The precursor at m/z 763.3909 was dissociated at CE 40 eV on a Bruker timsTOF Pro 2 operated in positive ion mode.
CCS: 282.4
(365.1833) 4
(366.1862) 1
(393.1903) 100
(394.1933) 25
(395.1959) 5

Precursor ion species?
[2M+Na]+
What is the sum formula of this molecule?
C20H26N4O3
Molecular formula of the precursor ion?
C40H52N8NaO6+
